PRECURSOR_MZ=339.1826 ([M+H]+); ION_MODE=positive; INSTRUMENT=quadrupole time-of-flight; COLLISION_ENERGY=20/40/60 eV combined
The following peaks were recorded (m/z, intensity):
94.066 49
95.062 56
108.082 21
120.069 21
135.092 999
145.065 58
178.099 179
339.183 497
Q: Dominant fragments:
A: 178.099 C9H12N3O+, 145.065 C10H9O+, 135.092 C8H11N2+, 95.062 C5H7N2+, 94.066 C6H8N+
Q: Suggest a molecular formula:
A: C19H22N4O2
Q: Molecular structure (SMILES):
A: CC(NC(=O)NC1CCCc2c1cnn2C)c1cc2ccccc2o1
